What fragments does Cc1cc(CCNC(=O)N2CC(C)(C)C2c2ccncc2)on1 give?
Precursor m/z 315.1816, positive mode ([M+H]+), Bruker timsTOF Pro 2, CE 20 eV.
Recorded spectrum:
[
[107.061,16] [C6H7N2+]
[110.061,3] [C6H8NO+]
[134.097,27] [C9H12N+]
[146.097,3] [C10H12N+]
[153.067,12] [C7H9N2O2+]
[161.108,3] [C10H13N2+]
[163.124,25] [C10H15N2+]
[189.103,4] [C11H13N2O+]
[206.130,3] [C11H16N3O+]
[259.120,3] [C13H15N4O2+]
[315.182,100] [C17H23N4O2+]
]
Ion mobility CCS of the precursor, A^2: 174.8
